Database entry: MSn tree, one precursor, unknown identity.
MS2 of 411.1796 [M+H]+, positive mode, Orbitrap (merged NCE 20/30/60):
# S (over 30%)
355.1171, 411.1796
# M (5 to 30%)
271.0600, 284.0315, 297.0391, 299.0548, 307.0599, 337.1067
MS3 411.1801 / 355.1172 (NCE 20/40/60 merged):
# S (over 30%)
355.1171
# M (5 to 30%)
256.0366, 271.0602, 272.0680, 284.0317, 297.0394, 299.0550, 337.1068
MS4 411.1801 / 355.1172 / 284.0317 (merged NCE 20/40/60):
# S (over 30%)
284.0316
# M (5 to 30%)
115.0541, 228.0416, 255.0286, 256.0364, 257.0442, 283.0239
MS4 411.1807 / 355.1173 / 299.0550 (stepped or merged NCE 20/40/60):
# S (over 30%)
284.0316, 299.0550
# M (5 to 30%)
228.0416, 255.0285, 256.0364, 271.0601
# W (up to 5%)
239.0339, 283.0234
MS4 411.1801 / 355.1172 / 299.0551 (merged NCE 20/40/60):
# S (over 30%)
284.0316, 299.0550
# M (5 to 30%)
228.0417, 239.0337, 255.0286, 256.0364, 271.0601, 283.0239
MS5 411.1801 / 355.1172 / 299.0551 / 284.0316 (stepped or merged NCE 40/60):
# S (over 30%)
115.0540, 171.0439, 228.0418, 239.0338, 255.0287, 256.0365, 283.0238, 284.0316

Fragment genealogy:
C24H27O6+, minus C4H8 gives C20H19O6+, minus C5H11 gives C15H8O6+
C24H27O6+, minus C4H8 gives C20H19O6+, minus C4H8 gives C16H11O6+, minus CH3 gives C15H8O6+
Write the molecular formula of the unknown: C24H26O6. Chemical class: Benzopyrans. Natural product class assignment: Shikimates and Phenylpropanoids > Xanthones > Plant xanthones. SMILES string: COc1c(O)cc2oc3cc(O)c4c(c3c(=O)c2c1CC=C(C)C)OC(C)(C)CC4. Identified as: 1-Isomangostin.
